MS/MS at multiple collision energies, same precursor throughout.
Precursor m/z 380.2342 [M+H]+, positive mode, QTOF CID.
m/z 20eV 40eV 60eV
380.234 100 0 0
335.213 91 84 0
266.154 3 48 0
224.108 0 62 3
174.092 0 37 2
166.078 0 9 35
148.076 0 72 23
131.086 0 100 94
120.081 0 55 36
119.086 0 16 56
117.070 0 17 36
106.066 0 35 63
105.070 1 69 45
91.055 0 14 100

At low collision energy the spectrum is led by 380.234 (C23H30N3O2+); at high energy, 91.055 (C7H7+) takes over.
- Write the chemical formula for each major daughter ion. 335.213 C22H27N2O+, 266.154 C18H20NO+, 224.108 C15H14NO+, 174.092 C11H12NO+, 148.076 C9H10NO+, 131.086 C10H11+, 120.081 C8H10N+, 119.086 C9H11+
- Formula: C23H29N3O2
- Structure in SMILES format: Cc1ccccc1C(C)CC(=O)Nc1cccc(CN2CCCC2C(N)=O)c1
